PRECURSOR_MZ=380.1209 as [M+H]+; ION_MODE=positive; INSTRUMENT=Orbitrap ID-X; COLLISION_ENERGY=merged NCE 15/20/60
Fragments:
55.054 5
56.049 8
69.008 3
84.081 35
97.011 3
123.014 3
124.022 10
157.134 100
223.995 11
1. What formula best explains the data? C16H21N5O2S2
2. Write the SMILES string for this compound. CC(=O)N(C)C1CCN(C(=O)Nc2nc(-c3sccc3C)ns2)CC1
